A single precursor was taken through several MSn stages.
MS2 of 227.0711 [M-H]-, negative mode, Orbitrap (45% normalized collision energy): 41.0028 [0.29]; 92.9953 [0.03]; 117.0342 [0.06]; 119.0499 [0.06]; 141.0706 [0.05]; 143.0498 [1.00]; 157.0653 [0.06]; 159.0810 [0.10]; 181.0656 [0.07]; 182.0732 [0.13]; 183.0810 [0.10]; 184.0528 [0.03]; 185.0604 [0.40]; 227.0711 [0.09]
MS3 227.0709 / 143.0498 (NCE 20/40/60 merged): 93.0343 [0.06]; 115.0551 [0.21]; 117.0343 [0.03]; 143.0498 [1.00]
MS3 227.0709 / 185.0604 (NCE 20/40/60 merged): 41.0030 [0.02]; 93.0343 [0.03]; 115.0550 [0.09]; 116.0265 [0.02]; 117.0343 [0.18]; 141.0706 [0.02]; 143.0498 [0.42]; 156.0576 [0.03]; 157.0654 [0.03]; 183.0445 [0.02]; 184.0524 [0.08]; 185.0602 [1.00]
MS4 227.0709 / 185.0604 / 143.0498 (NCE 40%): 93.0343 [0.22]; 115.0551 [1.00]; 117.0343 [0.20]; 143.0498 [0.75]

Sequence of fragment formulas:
C14H11O3-, minus C2H2O gives C12H9O2-, minus C2H2O gives C10H7O-
Formula	C14H12O3
Class	Stilbenes
Np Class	Shikimates and Phenylpropanoids; Stilbenoids; Monomeric stilbenes
Smiles	Oc1ccc(C=Cc2cc(O)cc(O)c2)cc1
Name	resveratrol
